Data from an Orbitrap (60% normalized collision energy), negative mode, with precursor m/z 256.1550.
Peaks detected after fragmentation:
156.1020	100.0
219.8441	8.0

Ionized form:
[M-H]-
Deduce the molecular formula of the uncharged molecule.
C13H23NO4
Proposed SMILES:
CC(C(=O)O)C1CCN(C(=O)OC(C)(C)C)CC1
